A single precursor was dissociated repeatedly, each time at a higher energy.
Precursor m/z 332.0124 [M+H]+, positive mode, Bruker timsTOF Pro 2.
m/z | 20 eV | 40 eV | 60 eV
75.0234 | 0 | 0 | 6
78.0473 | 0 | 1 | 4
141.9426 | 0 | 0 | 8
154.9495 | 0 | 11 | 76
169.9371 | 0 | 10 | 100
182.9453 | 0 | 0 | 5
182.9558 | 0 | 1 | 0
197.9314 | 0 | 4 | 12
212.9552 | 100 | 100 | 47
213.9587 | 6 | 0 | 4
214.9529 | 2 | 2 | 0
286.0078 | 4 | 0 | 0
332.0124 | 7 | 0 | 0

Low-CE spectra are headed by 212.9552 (C8H6BrO2+); high-CE spectra are headed by 169.9371 (C6H3BrO+).
What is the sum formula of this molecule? C12H14BrNO5
Enter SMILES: COc1cc(Br)ccc1C(=O)NCC(OC)C(=O)O
